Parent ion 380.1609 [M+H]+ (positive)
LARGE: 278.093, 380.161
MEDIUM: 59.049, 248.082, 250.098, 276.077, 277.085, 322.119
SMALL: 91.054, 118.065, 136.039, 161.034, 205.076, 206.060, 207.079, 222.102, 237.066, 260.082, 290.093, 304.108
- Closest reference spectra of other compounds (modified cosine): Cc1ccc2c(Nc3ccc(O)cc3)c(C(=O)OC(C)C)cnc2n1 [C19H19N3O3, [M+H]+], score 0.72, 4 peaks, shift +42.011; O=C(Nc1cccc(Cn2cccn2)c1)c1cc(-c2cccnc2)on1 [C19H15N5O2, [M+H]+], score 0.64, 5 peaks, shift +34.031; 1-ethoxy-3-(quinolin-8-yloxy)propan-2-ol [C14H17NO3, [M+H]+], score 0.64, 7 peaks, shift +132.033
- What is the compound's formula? C21H21N3O4
- Note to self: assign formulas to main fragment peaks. 322.119 C18H16N3O3+, 278.093 C16H12N3O2+, 276.077 C16H10N3O2+
- 2D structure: C#Cc1cccc(Nc2ncnc3cc(OCCOC)c(OCCO)cc23)c1
- Instrument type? Orbitrap ID-X
- Collision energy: stepped or merged NCE 20/45/60
